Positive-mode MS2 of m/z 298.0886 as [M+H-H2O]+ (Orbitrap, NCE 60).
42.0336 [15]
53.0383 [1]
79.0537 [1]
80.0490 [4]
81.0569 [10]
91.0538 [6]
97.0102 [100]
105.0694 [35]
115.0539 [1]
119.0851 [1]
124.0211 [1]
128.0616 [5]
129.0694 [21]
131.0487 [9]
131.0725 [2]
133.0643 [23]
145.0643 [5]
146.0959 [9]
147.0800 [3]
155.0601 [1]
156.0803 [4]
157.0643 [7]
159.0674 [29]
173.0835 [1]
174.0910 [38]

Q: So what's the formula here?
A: C17H17NO3S
Q: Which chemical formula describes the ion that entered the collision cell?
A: C17H16NO2S+
Q: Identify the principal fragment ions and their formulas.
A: 174.0910 C11H12NO+; 159.0674 C10H9NO+; 133.0643 C9H9O+; 131.0487 C9H7O+; 129.0694 C10H9+; 105.0694 C8H9+; 97.0102 C5H5S+; 42.0336 C2H4N+
Q: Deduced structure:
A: CC(O)(CNC(=O)Cc1ccsc1)c1cc2ccccc2o1
